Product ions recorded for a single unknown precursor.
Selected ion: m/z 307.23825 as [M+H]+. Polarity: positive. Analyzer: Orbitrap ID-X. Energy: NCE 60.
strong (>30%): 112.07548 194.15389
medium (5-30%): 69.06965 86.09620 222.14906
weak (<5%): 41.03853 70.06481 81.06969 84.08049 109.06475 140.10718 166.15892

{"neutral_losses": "C5H11N (piperidine) to 222.14906", "formula": "C18H30N2O2", "smiles": "O=C(C1CCC(C(=O)N2CCCCC2)CC1)N1CCCCC1"}
